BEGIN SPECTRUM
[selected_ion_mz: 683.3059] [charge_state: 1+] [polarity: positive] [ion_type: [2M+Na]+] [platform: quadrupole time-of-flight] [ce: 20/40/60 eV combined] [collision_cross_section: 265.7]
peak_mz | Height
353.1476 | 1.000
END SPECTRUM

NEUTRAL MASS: 330.1580
FORMULA: C18H22N2O4
FRAGMENTS: 353.1476 C18H22N2NaO4+
